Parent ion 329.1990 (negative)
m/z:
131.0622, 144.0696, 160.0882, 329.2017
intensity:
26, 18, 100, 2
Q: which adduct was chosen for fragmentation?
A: [M-H]-
Q: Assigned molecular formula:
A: C18H26N4O2
Q: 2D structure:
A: Cc1cccc2[nH]c(CNC(=O)NCCCC3CCCCO3)nc12
Q: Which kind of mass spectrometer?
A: Bruker timsTOF Pro 2
Q: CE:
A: 20/40/60 eV combined
Q: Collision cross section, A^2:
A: 179.3
